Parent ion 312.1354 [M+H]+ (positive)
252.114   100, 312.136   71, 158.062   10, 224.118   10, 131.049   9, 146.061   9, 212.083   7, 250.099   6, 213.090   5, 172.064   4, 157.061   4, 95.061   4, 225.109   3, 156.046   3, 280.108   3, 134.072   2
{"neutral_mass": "311.1270", "candidate_formulas": "C15H22NO4P (-1.7 ppm), C17H17N3O3 (+3.6 ppm), C14H21N3O3S (-7.2 ppm); 34 CHNOPSFCl formulas within 10 ppm", "formula": "C17H17N3O3", "rdbe": "11", "smiles": "COC(=O)C1CCn2c(nnc2-c2oc3ccccc3c2C)C1", "instrument": "Bruker timsTOF Pro 2", "collision_energy": "40 eV", "ccs": "173.8"}
